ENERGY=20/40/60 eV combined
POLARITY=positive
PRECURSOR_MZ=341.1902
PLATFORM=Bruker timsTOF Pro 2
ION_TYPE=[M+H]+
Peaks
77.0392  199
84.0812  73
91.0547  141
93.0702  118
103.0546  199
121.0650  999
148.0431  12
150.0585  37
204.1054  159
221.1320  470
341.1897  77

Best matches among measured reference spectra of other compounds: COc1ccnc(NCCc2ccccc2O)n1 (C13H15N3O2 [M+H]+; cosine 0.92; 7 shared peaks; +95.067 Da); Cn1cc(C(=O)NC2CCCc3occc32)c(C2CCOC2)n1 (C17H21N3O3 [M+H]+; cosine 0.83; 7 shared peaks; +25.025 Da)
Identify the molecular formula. C17H28N2O3S
Which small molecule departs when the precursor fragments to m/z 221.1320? C8H8O
Key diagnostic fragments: 91.0547 = benzyl/tropylium; 84.0812 = tetrahydropyridinium (piperidine type); 77.0392 = phenyl
Moieties: phenol; secondary amine; sulfonamide; benzene ring; piperidine
Predicted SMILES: CC(C)CS(=O)(=O)N1CCC(NC(C)c2cccc(O)c2)CC1
